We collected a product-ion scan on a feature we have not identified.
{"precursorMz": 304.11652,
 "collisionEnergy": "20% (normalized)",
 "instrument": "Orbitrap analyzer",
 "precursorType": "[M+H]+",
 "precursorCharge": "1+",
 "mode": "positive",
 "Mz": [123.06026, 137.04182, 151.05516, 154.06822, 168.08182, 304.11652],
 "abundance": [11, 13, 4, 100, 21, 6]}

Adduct [M+H]+ -> M = 304.11652 - 1.0073 = 303.1092 Da
Elemental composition C17H18FNOS (-0.2 ppm, RDBE 9), picked from 21 formulas within 5 ppm.
Annotated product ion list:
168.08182 C9H11FNO+, loss of C8H8S
154.06822 C8H12NS+, loss of C9H7FO
151.05516 C9H8FO+, loss of C8H11NS
137.04182 C8H9S+, loss of C9H10FNO
123.06026 C8H8F+, loss of C9H11NOS
Fragment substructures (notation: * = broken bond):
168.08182 *NC(=O)CCc1ccccc1F
154.06822 *NCC1(c2ccsc2)CC1
151.05516 *C(=O)CCc1ccccc1F
137.04182 *CC1(c2ccsc2)CC1
The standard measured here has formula C17H18FNOS and structure O=C(CCc1ccccc1F)NCC1(c2ccsc2)CC1.
